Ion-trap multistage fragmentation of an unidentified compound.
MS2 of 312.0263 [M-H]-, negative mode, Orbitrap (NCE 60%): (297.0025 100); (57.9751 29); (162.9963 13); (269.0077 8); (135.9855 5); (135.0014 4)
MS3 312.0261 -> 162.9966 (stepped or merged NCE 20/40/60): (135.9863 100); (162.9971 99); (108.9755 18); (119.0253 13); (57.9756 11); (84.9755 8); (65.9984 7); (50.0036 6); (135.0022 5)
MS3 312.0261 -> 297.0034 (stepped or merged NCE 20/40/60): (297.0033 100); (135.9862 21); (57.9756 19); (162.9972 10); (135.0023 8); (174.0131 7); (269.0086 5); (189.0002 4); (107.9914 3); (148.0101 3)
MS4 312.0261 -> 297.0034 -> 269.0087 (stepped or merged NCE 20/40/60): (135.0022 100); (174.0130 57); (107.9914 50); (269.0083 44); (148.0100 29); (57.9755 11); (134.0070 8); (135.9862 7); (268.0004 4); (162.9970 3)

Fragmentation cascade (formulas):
C15H10N3OS2- -(C8H7NS)-> C7H3N2OS-
C15H10N3OS2- -(CH3)-> C14H7N3OS2- -(CO)-> C13H7N3S2-
Candidate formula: C15H11N3OS2. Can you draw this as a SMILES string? COc1ccc2nc(Nc3nc4ccccc4s3)sc2c1.
